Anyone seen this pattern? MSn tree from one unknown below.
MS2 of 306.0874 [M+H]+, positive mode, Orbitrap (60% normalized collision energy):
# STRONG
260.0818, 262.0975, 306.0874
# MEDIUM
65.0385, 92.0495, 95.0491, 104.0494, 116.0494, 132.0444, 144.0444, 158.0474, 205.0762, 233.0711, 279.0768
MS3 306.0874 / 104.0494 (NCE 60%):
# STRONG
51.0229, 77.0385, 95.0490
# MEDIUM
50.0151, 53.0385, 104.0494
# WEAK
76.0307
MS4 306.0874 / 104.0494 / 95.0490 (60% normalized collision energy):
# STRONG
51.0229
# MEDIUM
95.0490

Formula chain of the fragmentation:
C17H12N3O3+, minus C10H6N2O3 gives C7H6N+
FORMULA	C17H11N3O3
CLASS	Benzenoids > Benzene and substituted derivatives > Benzoic acids and derivatives
SMILES	O=C(O)c1cccc(Nc2ncnc3c2oc2ccccc23)c1
